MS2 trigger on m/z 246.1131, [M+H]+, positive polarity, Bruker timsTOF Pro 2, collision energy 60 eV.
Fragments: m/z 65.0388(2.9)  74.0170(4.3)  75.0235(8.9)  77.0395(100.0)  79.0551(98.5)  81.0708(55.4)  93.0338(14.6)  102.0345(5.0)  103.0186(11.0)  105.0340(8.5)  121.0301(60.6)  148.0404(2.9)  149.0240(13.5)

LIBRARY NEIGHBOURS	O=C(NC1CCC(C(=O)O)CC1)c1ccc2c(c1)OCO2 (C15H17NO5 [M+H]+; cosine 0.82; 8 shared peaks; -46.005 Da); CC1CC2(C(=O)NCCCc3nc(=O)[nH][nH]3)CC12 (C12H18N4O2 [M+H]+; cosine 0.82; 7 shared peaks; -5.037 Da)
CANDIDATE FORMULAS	C6H17ClFN5O2 (+1.4 ppm), C11H16FNO4 (-2.1 ppm), C14H15NO3 (+2.6 ppm); 12 CHNOPSFCl formulas within 10 ppm
FORMULA	C14H15NO3
RDBE	8
SMILES	C1C=CCC(NC(=O)c2cccc(C(=O)O)c2)C1
